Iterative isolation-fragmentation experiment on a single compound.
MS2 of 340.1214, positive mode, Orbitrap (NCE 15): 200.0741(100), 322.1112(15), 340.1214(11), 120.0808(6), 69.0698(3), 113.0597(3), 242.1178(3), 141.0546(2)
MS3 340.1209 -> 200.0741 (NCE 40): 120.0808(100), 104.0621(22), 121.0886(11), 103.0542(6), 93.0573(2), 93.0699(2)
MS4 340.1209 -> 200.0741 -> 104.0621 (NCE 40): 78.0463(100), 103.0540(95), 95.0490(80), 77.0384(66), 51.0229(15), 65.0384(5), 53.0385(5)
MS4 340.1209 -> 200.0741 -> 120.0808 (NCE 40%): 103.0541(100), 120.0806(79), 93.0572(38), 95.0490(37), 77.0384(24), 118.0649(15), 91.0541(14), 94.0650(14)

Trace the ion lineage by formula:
C16H22NO5S+ -(C7H8O3)-> C9H14NO2S+ -(CH6NO2S)-> C8H8+
C16H22NO5S+ -(C7H8O3)-> C9H14NO2S+ -(CH4O2S)-> C8H10N+
1. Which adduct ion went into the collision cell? [M+H]+
2. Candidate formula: C16H21NO5S
3. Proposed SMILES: S(C)(=O)(=O)CCc1ccc(NC(=O)C2(C(=O)O)CCCC2)cc1
